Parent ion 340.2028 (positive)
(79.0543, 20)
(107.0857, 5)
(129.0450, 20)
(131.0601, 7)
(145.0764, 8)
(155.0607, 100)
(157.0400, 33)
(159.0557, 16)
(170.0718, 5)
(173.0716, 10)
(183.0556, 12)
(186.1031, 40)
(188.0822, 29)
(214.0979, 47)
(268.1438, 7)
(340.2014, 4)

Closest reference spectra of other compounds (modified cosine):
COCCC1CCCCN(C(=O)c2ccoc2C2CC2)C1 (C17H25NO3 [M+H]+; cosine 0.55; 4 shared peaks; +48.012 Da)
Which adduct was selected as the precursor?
[M+H]+
Formula:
C20H25N3O2
Best-matching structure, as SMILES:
CCOC1CC(N(C)C(=O)c2ccnc3ccncc23)C12CCCC2
Record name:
N-{3-ethoxyspiro[3.4]octan-1-yl}-N-methyl-1,6-naphthyridine-4-carboxamide
Which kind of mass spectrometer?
Bruker timsTOF Pro 2
Collision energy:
40 eV
CCS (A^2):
187.2
